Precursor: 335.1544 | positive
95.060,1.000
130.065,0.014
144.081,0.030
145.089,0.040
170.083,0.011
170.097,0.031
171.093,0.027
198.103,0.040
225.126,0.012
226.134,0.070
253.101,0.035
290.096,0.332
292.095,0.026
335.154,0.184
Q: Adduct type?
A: [M+H]+
Q: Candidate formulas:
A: C11H25F3N4S2 (-0.4 ppm), C16H22N4O2S (+2.3 ppm), C15H26O6S (+6.3 ppm), C21H22N2S (-9.7 ppm); 55 CHNOPSFCl formulas within 10 ppm
Q: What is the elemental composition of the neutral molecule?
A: C16H22N4O2S
Q: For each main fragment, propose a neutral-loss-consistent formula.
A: 290.096 C14H16N3O2S+, 253.101 C12H17N2O2S+, 226.134 C14H16N3+, 198.103 C12H12N3+, 145.089 C10H11N+, 144.081 C10H10N+, 95.060 C5H7N2+
Q: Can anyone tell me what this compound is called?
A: N,N-dimethyl-1-[(1-methyl-1H-imidazol-2-yl)methyl]-1,2,3,4-tetrahydroquinoline-7-sulfonamide
Q: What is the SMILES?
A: CN(C)S(=O)(=O)c1ccc2c(c1)N(Cc1nccn1C)CCC2
Q: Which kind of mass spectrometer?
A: Bruker timsTOF Pro 2
Q: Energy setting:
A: stepped 20/40/60 eV
Q: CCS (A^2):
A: 175.7
